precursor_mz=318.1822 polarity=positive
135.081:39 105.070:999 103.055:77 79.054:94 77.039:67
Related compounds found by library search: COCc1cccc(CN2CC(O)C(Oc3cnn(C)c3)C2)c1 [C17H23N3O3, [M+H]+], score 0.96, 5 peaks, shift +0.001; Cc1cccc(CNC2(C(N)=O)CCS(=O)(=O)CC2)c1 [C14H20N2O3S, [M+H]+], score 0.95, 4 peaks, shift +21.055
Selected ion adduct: [M+H]+
Neutral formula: C17H23N3O3
Determine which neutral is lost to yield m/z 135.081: C8H13N3O2
Which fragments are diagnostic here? 77.039 = phenyl
Identify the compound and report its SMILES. c1nn(C)cc1OC1COCC1NCc1cccc(COC)c1
Which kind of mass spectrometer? Bruker timsTOF Pro 2
Which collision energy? 40 eV
CCS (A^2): 177.0
